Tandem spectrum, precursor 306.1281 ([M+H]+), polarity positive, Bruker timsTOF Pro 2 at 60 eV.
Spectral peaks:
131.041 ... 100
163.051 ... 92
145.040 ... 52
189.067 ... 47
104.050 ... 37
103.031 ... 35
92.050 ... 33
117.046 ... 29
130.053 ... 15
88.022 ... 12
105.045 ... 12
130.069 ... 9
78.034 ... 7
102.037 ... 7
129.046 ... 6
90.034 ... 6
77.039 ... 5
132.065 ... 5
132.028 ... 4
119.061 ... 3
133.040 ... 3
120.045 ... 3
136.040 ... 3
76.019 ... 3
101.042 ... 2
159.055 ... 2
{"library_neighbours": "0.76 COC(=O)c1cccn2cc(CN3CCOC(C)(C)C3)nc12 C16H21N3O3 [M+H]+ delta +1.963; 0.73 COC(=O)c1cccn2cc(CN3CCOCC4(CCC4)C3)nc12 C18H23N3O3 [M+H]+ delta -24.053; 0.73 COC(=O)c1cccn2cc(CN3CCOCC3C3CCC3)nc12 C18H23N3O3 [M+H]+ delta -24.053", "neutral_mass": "305.1198", "candidate_formulas": "C20H16FNO (-2.5 ppm), C15H19N3O2S (+3.4 ppm), C14H21ClFNO3 (+4.7 ppm); 42 CHNOPSFCl formulas within 10 ppm", "formula": "C15H19N3O2S", "fragments": "189.067 C10H9N2O2+; 163.051 C8H7N2O2+; 145.040 C8H5N2O+; 130.053 C8H6N2+; 117.046 C7H5N2+", "name": "methyl 2-[(2-methylthiomorpholin-4-yl)methyl]imidazo[1,2-a]pyridine-8-carboxylate", "smiles": "COC(=O)c1cccn2cc(CN3CCSC(C)C3)nc12"}
